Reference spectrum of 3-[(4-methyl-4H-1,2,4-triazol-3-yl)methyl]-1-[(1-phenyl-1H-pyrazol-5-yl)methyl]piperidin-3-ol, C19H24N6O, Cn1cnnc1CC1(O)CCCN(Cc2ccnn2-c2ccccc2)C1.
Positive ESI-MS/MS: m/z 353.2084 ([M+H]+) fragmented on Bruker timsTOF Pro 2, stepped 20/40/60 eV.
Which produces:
77.0393 (3) "C6H5+"
98.0719 (10) "C4H8N3+"
103.0549 (9)
117.0578 (18)
130.0656 (65)
156.0687 (8) "C10H8N2+"
157.0765 (100) "C10H9N2+"
209.1408 (3) "C10H17N4O+"
252.1501 (4) "C16H18N3+"
256.1449 (6) "C15H18N3O+"
335.1986 (5) "C19H23N6+"
353.2091 (70) "C19H25N6O+"
CCS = 180.5
